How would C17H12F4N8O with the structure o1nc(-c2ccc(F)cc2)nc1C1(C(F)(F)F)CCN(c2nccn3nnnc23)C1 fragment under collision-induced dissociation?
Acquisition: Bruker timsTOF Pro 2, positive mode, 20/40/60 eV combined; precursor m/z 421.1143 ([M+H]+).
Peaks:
121.0520 343
135.0451 267
137.0250 288
163.0319 331 C8H4FN2O+
189.0585 999
209.0644 231
210.0500 204
229.0707 933
253.0594 237 C12H8F3N2O+
257.0655 247
273.0655 371 C12H9F4N2O+
421.1155 219 C17H13F4N8O+
CCS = 193.2
